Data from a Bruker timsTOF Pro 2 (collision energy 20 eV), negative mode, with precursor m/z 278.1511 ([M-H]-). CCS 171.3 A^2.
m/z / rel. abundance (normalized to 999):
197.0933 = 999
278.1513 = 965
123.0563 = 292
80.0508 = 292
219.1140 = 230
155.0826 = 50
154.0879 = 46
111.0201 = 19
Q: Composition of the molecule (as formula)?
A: C14H21N3O3
Q: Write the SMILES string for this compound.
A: Cc1[nH]ccc1C(=O)NC(CC(N)=O)C1CCOCC1
Q: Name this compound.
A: 3-[(2-methyl-1H-pyrrol-3-yl)formamido]-3-(oxan-4-yl)propanamide
